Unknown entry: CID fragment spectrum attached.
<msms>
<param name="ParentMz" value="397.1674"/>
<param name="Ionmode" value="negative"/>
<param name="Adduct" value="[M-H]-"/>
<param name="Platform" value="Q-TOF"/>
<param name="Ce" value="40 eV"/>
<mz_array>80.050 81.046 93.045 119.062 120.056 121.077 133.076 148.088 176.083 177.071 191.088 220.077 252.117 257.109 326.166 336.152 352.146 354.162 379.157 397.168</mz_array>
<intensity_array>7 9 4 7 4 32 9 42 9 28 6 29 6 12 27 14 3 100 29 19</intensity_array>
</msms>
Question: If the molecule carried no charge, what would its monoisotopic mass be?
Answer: 398.1743
Question: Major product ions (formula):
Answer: 379.157 C24H19N4O-; 354.162 C23H20N3O-; 220.077 C15H10NO-; 148.088 C8H10N3-; 121.077 C7H9N2-
Question: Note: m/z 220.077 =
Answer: C15H10NO-
Question: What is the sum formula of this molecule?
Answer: C24H22N4O2
Question: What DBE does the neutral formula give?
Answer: 16
Question: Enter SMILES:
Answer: NC(=O)c1cc(C2CCCN(C(=O)c3ccc(C#Cc4ccccc4)cc3)C2)n[nH]1
